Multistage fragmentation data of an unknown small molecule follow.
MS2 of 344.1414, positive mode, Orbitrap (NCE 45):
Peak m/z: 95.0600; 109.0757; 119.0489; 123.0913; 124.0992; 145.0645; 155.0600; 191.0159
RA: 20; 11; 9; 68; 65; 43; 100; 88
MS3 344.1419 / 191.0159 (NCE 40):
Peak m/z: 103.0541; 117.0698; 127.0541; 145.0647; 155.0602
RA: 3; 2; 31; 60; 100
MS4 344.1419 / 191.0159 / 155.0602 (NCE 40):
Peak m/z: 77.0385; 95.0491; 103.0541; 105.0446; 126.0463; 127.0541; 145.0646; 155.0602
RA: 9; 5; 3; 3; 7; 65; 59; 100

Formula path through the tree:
C18H22N3O2S+, minus C8H15N3 gives C10H7O2S+
{"adduct": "[M+H]+", "formula": "C18H21N3O2S", "smiles": "c1(CN(C)S(=O)(=O)c2ccc3ccccc3c2)cn(CC)nc1C", "name": "N-[(1-ethyl-3-methyl-1H-pyrazol-4-yl)methyl]-N-methyl-2-naphthalenesulfonamide"}
